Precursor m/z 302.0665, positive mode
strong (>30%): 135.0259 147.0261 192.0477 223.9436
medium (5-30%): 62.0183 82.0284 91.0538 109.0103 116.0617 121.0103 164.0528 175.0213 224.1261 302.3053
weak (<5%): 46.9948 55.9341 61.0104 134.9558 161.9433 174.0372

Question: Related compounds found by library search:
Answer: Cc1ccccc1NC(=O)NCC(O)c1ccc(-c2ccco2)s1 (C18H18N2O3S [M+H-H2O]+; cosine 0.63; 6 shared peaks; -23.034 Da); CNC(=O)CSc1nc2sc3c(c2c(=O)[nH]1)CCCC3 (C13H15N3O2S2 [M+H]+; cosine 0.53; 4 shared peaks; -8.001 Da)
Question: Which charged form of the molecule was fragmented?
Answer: [M+H]+
Question: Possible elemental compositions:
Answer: C16H15NOS2 (-0.9 ppm), C16H7N5O2 (-2.5 ppm), C10H12ClF4N3O (-4.2 ppm); 23 CHNOPSFCl formulas within 5 ppm
Question: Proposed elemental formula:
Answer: C16H15NOS2
Question: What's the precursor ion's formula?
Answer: C16H16NOS2+
Question: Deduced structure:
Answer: c1cccc(SC2(Sc3ccccc3)CCNC2=O)c1
Question: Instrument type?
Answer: Orbitrap ID-X
Question: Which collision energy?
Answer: NCE 15/20/60 merged
